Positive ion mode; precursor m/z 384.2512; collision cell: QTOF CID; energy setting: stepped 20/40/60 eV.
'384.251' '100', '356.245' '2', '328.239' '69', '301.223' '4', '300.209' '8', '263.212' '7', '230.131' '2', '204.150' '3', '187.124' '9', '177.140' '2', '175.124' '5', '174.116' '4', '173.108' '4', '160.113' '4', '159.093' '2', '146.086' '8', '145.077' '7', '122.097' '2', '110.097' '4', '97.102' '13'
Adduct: [M+H]+
Formula: C20H29N7O
Fragments: 187.124 C12H15N2+; 146.086 C9H10N2+; 97.102 C7H13+
Rdbe: 10
Smiles: CC(C)(C(=O)NCC12CCCC1CN(c1ccc3nnnn3n1)C2)C1CCC1
